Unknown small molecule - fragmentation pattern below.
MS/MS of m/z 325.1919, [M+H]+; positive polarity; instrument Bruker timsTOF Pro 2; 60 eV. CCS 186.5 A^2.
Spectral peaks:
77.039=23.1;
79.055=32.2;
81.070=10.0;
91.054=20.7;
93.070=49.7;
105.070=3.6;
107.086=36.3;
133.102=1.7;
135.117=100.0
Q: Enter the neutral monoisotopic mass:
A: 324.1838
Q: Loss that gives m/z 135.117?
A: C10H10N2O2
Q: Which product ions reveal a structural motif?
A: 91.054 = benzyl/tropylium, 77.039 = phenyl
Q: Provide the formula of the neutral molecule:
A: C20H24N2O2
Q: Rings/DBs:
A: 10
Q: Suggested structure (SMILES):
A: O=C1CCc2cc(C(=O)NC34CC5CC(CC(C5)C3)C4)ccc2N1
